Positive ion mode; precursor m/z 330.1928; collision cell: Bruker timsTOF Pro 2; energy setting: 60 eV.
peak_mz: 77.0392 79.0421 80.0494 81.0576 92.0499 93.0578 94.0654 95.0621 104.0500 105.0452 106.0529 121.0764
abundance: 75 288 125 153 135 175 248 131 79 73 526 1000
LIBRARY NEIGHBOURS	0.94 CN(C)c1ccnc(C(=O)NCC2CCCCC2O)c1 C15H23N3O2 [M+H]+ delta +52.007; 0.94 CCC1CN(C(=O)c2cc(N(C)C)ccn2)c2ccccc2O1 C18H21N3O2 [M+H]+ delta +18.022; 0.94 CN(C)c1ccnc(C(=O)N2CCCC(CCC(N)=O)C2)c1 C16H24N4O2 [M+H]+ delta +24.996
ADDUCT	[M+H]+
NEUTRAL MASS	329.1852
CANDIDATE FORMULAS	C17H23N5O2 (+1.1 ppm), C13H28FNO7 (+1.6 ppm), C17H31NOS2 (+2.5 ppm), C11H28ClN5O4 (+7.7 ppm); 27 CHNOPSFCl formulas within 10 ppm
FORMULA	C17H23N5O2
FRAGMENTS	121.0764 C7H9N2+; 106.0529 C6H6N2+; 79.0421 C5H5N+
SMILES	CN(C)c1ccc(C(=O)N2CC(CO)C(c3cnn(C)c3)C2)nc1
NAME	[(3S,4R)-1-[5-(dimethylamino)pyridine-2-carbonyl]-4-(1-methyl-1H-pyrazol-4-yl)pyrrolidin-3-yl]methanol
